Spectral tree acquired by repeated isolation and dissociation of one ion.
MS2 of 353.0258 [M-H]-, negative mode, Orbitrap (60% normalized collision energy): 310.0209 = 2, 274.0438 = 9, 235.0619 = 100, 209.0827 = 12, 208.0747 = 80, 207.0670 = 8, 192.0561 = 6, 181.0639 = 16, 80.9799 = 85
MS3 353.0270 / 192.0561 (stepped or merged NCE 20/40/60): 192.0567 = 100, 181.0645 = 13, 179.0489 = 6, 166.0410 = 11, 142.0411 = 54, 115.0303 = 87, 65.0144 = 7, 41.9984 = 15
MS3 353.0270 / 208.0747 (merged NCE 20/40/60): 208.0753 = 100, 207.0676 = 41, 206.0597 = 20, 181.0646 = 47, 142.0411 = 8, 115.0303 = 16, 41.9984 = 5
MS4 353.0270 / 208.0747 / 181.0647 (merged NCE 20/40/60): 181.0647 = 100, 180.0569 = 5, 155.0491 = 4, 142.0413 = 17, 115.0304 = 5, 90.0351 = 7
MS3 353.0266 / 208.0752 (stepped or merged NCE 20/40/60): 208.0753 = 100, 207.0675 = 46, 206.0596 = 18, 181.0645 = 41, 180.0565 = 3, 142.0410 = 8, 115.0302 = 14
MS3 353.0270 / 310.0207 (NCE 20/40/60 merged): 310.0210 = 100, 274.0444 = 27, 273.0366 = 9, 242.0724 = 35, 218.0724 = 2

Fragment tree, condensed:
C17H10ClN4OS-, minus C5H4ClNOS gives C12H6N3-
C17H10ClN4OS-, minus C5H2ClOS gives C12H8N4-, minus CHN gives C11H7N3-
C17H10ClN4OS-, minus CHNO gives C16H9ClN3S-
What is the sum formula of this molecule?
C17H11ClN4OS
Structure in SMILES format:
c1(NC(=O)c2csc(Cl)c2)ccc(-c2nc3ccncc3[nH]2)cc1
